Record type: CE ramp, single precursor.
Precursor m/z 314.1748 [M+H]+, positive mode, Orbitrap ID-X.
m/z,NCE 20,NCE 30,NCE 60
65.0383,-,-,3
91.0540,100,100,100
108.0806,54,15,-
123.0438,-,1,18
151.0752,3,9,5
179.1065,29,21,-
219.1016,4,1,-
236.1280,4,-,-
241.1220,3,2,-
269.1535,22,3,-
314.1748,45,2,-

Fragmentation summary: 179.1065 C11H15O2+, 108.0806 C7H10N+, 91.0540 C7H7+. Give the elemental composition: C19H23NO3. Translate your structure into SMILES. C(NC(=O)Cc1ccc(OCC)c(OCC)c1)c1ccccc1.
